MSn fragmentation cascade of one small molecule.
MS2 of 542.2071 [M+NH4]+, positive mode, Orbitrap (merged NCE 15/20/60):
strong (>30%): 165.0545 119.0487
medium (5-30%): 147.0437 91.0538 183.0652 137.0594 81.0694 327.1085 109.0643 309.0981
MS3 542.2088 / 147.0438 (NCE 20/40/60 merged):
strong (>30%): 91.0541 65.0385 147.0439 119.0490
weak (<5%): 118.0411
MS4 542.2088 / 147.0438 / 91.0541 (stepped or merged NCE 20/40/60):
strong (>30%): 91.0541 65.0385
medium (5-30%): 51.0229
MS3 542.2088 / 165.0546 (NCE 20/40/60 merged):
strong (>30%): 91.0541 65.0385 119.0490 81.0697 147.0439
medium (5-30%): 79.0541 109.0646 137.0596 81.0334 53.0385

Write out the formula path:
C21H36NO15+, minus C12H29NO13 gives C9H7O2+, minus C2O2 gives C7H7+
C21H36NO15+, minus C12H27NO12 gives C9H9O3+
1. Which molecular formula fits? C21H32O15
2. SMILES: OCC1OC(OCC2OC(OC3OC=CC4C(O)C5OC5(CO)C34)C(O)C(O)C2O)C(O)C(O)C1O
3. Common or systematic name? Rehmannioside A
